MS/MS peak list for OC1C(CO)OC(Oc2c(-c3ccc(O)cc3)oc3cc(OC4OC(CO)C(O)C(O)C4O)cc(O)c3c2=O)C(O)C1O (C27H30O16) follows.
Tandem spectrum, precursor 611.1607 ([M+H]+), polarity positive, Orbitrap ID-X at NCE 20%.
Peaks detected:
85.0281; 3 = C4H5O2+ | 145.0493; 3 = C6H9O4+ | 287.0551; 100 = C15H11O6+ | 449.1078; 26 = C21H21O11+
